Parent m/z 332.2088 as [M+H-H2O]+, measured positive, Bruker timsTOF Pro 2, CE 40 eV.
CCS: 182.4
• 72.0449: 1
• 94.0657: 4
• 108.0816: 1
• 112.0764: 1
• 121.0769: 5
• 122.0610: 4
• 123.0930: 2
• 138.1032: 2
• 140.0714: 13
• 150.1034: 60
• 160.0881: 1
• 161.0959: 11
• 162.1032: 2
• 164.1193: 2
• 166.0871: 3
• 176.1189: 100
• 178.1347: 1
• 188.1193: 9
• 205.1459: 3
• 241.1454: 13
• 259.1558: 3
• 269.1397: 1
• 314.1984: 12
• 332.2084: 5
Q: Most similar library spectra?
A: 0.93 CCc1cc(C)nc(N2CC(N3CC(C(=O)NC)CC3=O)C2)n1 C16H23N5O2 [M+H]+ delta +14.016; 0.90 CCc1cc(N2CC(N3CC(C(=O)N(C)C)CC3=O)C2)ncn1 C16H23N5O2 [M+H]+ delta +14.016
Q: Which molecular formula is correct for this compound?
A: C17H27N5O3
Q: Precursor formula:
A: C17H26N5O2+
Q: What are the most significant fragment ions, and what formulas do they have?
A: 188.1193 C11H14N3+, 176.1189 C10H14N3+, 150.1034 C8H12N3+, 140.0714 C7H10NO2+, 121.0769 C7H9N2+
Q: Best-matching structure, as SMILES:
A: COC1CCCCN(CC(=O)N2CCN(c3cnn(C)c3)CC2)C1=O
